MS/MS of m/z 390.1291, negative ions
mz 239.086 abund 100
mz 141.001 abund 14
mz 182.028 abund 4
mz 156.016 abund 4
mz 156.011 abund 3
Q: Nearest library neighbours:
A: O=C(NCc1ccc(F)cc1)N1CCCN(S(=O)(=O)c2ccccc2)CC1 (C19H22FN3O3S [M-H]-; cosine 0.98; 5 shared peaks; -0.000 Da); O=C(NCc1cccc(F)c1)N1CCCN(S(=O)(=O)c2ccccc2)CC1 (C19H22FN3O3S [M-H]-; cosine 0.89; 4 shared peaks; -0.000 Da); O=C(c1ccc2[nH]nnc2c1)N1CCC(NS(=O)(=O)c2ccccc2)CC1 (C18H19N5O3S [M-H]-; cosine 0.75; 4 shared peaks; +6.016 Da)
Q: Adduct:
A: [M-H]-
Q: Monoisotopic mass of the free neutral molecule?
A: 391.1366
Q: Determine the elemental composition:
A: C19H22FN3O3S
Q: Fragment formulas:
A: 182.028 C8H8NO2S-; 141.001 C6H5O2S-
Q: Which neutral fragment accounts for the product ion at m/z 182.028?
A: C11H13FN2O
Q: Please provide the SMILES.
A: O=C(NCc1ccccc1F)N1CCCN(S(=O)(=O)c2ccccc2)CC1
Q: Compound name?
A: 4-(benzenesulfonyl)-N-[(2-fluorophenyl)methyl]-1,4-diazepane-1-carboxamide
Q: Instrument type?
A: Bruker timsTOF Pro 2
Q: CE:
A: 20/40/60 eV combined
Q: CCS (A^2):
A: 187.8
